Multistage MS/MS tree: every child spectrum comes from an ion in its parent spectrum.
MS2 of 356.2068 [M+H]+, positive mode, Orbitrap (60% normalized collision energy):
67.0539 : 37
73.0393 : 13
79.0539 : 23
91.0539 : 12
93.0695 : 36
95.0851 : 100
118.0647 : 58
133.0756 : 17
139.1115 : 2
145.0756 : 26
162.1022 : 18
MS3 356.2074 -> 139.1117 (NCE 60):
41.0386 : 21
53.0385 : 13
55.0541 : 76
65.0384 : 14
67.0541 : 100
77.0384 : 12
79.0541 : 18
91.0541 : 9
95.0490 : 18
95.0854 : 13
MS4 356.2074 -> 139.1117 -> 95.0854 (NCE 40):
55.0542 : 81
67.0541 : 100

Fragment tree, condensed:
C19H26N5O2+ -(C10H11N5O)-> C9H15O+ -(C2H4O)-> C7H11+
formula	C19H25N5O2
smiles	Cc1ccc(-c2nnn(CC(=O)NC3CCCC34CCOCC4)n2)cc1
